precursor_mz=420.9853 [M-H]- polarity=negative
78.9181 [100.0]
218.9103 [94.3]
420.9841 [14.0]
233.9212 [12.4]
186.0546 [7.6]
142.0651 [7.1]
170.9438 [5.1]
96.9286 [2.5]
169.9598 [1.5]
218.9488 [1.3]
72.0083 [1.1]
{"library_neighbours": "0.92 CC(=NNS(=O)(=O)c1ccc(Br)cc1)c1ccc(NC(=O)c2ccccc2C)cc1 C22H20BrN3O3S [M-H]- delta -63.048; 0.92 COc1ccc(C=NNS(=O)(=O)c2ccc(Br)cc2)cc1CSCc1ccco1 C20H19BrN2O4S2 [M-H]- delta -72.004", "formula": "C17H15BrN2O4S", "smiles": "O=C(O)C(Cc1c[nH]c2ccccc12)NS(=O)(=O)c1ccc(Br)cc1", "instrument": "Orbitrap ID-X", "collision_energy": "NCE 20/30/60 merged"}
